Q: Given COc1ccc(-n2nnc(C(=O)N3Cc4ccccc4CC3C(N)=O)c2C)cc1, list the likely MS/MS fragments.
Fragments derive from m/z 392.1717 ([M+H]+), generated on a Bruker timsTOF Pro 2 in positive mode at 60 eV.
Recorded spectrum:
large (over 30%):
298.040
medium (5 to 30%):
193.077; 206.068 [C8H8N5O2+]; 209.070; 234.074; 235.078; 236.073; 243.031; 256.042; 263.069; 264.069; 264.079; 270.045
small (up to 5%):
121.041; 265.077
Ion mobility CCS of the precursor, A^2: 284.7
